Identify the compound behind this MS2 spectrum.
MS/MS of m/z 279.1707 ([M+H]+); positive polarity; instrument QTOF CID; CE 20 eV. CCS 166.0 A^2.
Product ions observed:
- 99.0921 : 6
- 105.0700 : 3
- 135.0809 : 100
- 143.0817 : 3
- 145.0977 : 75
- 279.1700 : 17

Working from [M+H]+: M = 279.1707 - 1.0073 = 278.1634 Da.
Only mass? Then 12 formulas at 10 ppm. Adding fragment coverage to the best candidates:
C15H22N2O3 +1.4 ppm, 100%
C12H23FN2O4 -2.7 ppm, 45%
C9H23N6O2P +5.1 ppm, 45%
C8H19FN8O2 +6.9 ppm, 99%
Parsimony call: C15H22N2O3 (+1.4 ppm, RDBE 6) beats C8H19FN8O2, which covers the fragments equally but needs more heteroatom kinds.
Can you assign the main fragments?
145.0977 C6H13N2O2+, loss of C9H10O
143.0817 C6H11N2O2+, loss of C9H12O
135.0809 C9H11O+, loss of C6H12N2O2
99.0921 C5H11N2+, loss of C10H12O3
Substructure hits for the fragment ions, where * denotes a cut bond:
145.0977 *N1CCN(CC(=O)O)CC1
143.0817 *N1CCN(CC(=O)O)CC1
135.0809 *C(C)c1cccc(OC)c1
99.0921 *CN1CCN(*)CC1
Output: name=2-{4-[1-(3-methoxyphenyl)ethyl]piperazin-1-yl}acetic acid; formula=C15H22N2O3; smiles=c1ccc(C(C)N2CCN(CC(=O)O)CC2)cc1OC
